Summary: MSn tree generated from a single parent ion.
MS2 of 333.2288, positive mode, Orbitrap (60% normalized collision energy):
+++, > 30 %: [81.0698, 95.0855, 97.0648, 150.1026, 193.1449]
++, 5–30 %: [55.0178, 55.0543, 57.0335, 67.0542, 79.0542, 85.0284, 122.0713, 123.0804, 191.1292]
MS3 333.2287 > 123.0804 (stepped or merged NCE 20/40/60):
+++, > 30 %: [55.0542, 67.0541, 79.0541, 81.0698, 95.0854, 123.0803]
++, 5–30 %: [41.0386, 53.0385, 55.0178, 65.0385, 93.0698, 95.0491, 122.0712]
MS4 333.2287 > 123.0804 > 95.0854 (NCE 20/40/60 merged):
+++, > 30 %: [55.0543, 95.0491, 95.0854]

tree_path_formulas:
C18H29N4O2+ -(C10H18N4O)-> C8H11O+ -(CO)-> C7H11+
{"adduct": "[M+H]+", "formula": "C18H28N4O2", "smiles": "O=C(CCC1CCCCO1)N1CCN(c2cc(C3CC3)[nH]n2)CC1"}
